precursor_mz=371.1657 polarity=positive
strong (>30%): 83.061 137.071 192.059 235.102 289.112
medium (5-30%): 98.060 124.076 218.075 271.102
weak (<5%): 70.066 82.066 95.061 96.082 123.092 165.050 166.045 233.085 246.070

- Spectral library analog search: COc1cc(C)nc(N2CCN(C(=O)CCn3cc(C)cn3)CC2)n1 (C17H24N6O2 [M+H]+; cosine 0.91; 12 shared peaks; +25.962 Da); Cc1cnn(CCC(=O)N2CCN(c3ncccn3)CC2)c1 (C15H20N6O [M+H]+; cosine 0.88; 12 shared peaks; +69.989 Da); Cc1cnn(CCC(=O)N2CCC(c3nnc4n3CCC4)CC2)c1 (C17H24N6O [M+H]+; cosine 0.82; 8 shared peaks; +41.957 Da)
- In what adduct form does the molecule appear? [M+H]+
- Possible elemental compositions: C15H23FN6O2S (-0.8 ppm), C10H24ClFN10S (+1.5 ppm), C18H22N6OS (+2.3 ppm), C14H22N6O6 (-4.5 ppm), C13H27ClN4O6 (-9.4 ppm); 82 CHNOPSFCl formulas within 10 ppm
- Proposed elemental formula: C18H22N6OS
- What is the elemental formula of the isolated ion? C18H23N6OS+
- Formula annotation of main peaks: 289.112 C14H17N4OS+; 235.102 C11H15N4S+; 192.059 C9H10N3S+; 137.071 C7H9N2O+; 83.061 C4H7N2+
- Structure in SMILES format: Cc1cnn(CCC(=O)N2CCN(c3ncnc4sc(C)cc34)CC2)c1
- Which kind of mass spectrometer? Bruker timsTOF Pro 2
- Energy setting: 40 eV
- Collision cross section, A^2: 178.7
